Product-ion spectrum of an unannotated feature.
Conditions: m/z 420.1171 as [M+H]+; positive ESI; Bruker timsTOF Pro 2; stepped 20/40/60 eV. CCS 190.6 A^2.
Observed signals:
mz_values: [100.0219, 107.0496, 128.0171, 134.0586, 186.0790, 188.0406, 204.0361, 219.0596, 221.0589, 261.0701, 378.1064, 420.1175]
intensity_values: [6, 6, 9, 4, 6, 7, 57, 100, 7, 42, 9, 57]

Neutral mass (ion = [M+H]+): 420.1171 - 1.0073 = 419.1098 Da.
Accurate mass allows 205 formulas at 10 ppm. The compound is C18H21N5O3S2 (+3.0 ppm, 11 rings plus double bonds).
Peak-by-peak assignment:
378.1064 C16H20N5O2S2+, loss of ketene (C2H2O)
261.0701 C13H13N2O2S+, loss of C5H9N3OS
219.0596 C11H11N2OS+, loss of C7H11N3O2S
134.0586 C8H8NO+, loss of C10H14N4O2S2
107.0496 C7H7O+, loss of C11H15N5O2S2
100.0219 C4H6NS+, loss of C14H16N4O3S
Substructures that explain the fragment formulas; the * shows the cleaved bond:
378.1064 *N(c1nc(CSc2n[nH]c(=O)n2CCC)cs1)c1ccccc1OC
261.0701 *Cc1csc(N(C(C)=O)c2ccccc2OC)n1
219.0596 *Cc1csc(N(*)c2ccccc2OC)n1
134.0586 *c1ccccc1N(*)C(C)=O
We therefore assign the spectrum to CCCn1c(SCc2csc(N(C(C)=O)c3ccccc3OC)n2)n[nH]c1=O, a compound of formula C18H21N5O3S2.
